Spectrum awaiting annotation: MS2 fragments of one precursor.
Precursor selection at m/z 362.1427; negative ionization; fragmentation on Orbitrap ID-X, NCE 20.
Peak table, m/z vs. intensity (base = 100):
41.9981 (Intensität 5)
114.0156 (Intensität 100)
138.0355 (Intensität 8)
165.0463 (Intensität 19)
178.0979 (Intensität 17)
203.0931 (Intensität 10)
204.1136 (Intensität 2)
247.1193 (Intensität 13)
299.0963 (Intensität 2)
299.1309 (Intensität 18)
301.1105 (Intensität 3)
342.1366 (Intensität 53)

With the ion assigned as [M-H]-, the free molecule has mass 362.1427 + 1.0073 = 363.1500.
Within 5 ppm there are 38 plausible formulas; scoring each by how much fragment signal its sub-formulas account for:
C12H20ClF2N9 +0.4 ppm, 87%
C17H19F2N5O2 -1.9 ppm, 99%
C16H26FNO5S -4.4 ppm, 87%
C12H22F5N5S -4.5 ppm, 87%
The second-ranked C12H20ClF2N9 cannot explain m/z 41.9981, whereas C17H19F2N5O2 assigns it as CNO-.
Formula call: C17H19F2N5O2 | -1.9 ppm | RDBE 10
Subformula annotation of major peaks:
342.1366 C17H17FN5O2-, loss of hydrogen fluoride (FH)
247.1193 C12H15N4O2-, loss of C5H3F2N
203.0931 C10H11N4O-, loss of C7H7F2NO
178.0979 C9H12N3O-, loss of C8H6F2N2O
114.0156 C5H2F2N-, loss of C12H16N4O2
Candidate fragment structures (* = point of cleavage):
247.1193 *C(C)NC(=O)N1CCc2nn(CC)c(=O)cc2C1
178.0979 *N1CCc2nn(CC)c(=O)cc2C1
114.0156 *c1c(F)cncc1F
The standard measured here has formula C17H19F2N5O2 and structure CCn1nc2c(cc1=O)CN(C(=O)NC(C)c1c(F)cncc1F)CC2.
